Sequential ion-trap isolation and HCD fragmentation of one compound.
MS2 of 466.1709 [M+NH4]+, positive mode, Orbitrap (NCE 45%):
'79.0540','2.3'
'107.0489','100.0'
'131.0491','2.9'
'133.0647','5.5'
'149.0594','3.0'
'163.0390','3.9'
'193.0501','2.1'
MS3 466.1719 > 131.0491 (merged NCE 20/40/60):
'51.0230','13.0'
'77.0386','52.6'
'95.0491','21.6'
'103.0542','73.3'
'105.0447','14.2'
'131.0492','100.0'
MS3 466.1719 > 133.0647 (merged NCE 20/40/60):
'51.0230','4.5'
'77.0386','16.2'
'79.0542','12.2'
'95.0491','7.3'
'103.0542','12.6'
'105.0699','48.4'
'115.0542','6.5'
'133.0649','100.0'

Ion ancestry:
C22H28NO10+ -(C13H21NO9)-> C9H7O+
C22H28NO10+ -(C13H19NO9)-> C9H9O+
Determine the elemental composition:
C22H24O10
Write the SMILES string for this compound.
O=C(C=Cc1ccc(O)c(O)c1)OCc1ccccc1OC1OC(CO)C(O)C(O)C1O
Compound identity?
populoside
